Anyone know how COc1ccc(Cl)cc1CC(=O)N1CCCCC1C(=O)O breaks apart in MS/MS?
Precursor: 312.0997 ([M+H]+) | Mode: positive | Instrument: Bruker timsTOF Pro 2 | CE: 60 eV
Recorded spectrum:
x:84.0813 height:0.38 ann:C5H10N+
x:89.0392 height:0.19 ann:C7H5+
x:90.0465 height:0.06 ann:C7H6+
x:91.0552 height:0.05 ann:C7H7+
x:99.0001 height:0.14 ann:C5H4Cl+
x:125.0155 height:1.00 ann:C7H6Cl+
x:127.0310 height:0.03 ann:C7H8Cl+
x:155.0260 height:0.06 ann:C8H8ClO+
CCS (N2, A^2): 168.9
